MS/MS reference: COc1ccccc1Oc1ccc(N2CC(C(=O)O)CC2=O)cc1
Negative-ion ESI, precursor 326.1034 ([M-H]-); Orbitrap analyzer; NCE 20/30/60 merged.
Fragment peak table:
mz,intensity
55.0184,60
67.0184,25
99.0083,805
107.0369,54
134.0239,121
161.0473,22
214.0868,27
226.0501,36
282.1133,740
296.0925,98
326.1027,999
